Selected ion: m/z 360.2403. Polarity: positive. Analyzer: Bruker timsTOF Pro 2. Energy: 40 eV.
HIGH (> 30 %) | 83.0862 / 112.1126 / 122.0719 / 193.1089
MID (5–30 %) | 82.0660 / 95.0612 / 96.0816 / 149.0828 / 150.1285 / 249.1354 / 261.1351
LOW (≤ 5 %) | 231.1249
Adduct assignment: [M+H]+
Based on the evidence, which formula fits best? C19H29N5O2
In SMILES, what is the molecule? CNc1nc(C)cc(C(=O)N2CCOC3(CN(CC4CCCC4)C3)C2)n1
